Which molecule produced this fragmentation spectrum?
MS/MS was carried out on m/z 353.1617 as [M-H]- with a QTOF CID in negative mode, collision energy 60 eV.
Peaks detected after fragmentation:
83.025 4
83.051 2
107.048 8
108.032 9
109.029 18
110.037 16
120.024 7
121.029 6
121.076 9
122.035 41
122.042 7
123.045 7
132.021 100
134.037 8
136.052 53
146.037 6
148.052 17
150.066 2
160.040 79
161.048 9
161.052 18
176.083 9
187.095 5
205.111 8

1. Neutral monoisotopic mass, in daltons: 354.1692
2. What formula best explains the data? C19H22N4O3
3. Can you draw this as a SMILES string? COc1ccc2oc(CNC3CCCN(c4ncc[nH]c4=O)C3)cc2c1
4. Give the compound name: 3-(3-{[(5-methoxy-1-benzofuran-2-yl)methyl]amino}piperidin-1-yl)-1,2-dihydropyrazin-2-one
